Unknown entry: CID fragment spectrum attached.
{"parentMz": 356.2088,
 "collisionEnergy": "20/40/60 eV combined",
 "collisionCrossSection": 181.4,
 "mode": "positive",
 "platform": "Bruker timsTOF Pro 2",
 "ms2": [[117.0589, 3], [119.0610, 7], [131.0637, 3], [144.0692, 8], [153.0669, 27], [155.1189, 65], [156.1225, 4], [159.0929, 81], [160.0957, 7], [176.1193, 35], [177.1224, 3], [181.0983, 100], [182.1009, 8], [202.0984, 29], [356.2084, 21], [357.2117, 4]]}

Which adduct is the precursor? [M+H]+. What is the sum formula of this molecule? C19H25N5O2. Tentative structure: Cn1nc(CCNC(=O)N2CC(NC(=O)C3CCC3)C2)c2ccccc21.
